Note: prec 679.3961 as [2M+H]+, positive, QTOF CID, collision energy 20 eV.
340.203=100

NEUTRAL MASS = 339.1947
FORMULA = C20H25N3O2
PRECURSOR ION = C40H51N6O4+
